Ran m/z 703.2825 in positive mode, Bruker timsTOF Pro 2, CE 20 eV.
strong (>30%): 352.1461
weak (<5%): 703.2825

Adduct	[2M+H]+
Formula	C20H18FN3O2
Rdbe	13
